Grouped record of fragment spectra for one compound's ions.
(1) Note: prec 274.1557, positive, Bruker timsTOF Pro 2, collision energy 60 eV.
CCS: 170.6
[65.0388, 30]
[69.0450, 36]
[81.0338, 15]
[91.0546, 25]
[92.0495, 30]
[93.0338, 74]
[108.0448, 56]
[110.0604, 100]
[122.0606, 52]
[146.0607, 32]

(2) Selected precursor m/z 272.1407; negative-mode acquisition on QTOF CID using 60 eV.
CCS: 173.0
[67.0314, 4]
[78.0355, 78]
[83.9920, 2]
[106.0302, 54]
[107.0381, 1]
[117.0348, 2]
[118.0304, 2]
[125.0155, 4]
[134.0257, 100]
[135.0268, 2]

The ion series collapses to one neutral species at 273.1484 from 274.1557 as [M+H]+, 273.1480 from 272.1407 as [M-H]-.
formula: C15H19N3O2
fragments: from the [M-H]- precursor, 134.0257 C7H4NO2-, 106.0302 C6H4NO-, 78.0355 C5H4N-, 67.0314 C3H3N2-
smiles: CC(C)Oc1ccc(NC(=O)CCn2cccn2)cc1
name: N-[4-(propan-2-yloxy)phenyl]-3-(1H-pyrazol-1-yl)propanamide
